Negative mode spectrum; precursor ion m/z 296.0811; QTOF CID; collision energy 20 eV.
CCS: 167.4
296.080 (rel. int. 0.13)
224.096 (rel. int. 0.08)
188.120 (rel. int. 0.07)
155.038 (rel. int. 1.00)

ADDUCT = [M-H]-
FORMULA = C13H16ClN3O3
PRECURSOR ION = C13H15ClN3O3-
SMILES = CC(C)c1ncc(Cl)c(C(=O)N2CCCC2C(=O)O)n1
